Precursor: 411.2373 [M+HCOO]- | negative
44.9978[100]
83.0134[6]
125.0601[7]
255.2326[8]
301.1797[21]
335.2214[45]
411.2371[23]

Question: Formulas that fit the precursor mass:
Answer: C22H35FOS (-0.5 ppm), C19H33F3O3 (+2.5 ppm), C21H34O5 (-4.2 ppm); 13 CHNOPSFCl formulas within 5 ppm
Question: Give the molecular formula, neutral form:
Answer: C21H34O5
Question: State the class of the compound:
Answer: Lipids and lipid-like molecules > Steroids and steroid derivatives > Hydroxysteroids
Question: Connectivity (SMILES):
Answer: CC12CCC(O)CC1CCC1C2C(O)CC2(C)C1CCC2(O)C(=O)CO
Question: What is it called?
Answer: Allotetrahydrocortisol
Question: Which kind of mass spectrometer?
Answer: Orbitrap ID-X
Question: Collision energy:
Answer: merged NCE 20/30/60
